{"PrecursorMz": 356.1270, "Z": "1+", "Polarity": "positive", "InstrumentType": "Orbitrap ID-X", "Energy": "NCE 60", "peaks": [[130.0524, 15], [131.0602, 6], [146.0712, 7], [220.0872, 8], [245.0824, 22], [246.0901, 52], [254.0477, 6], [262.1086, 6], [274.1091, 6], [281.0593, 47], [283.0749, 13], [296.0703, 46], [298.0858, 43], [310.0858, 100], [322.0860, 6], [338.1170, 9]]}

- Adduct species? [M+H]+
- Best-fit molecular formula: C18H18ClN5O
- What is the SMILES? OCCCNc1cc(-c2ccnc(Nc3cccc(Cl)c3)n2)ccn1
